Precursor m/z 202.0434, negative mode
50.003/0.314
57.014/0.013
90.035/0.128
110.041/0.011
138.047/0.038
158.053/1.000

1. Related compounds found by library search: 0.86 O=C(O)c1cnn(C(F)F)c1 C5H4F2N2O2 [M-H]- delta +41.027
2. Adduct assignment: [M-H]-
3. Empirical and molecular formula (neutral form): C7H7F2N3O2
4. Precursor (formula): C7H6F2N3O2-
5. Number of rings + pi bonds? 5
6. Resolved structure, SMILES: O=C(O)c1nnn(C2CC2)c1C(F)F
7. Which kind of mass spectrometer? Orbitrap ID-X
8. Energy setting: 20% (normalized)
